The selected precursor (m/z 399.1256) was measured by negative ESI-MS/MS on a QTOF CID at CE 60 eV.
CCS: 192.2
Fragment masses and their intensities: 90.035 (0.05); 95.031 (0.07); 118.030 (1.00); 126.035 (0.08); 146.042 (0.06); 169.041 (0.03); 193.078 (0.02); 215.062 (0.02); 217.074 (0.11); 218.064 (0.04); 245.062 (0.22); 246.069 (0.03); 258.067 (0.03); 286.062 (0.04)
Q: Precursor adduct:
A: [M-H]-
Q: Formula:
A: C23H17FN4O2
Q: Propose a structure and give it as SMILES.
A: O=C1c2[nH]nc(-c3ccccc3O)c2C(c2ccccc2F)N1Cc1ccncc1
Q: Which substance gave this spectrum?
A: 4-(2-fluorophenyl)-3-(2-hydroxyphenyl)-5-[(pyridin-4-yl)methyl]-1H,4H,5H,6H-pyrrolo[3,4-c]pyrazol-6-one
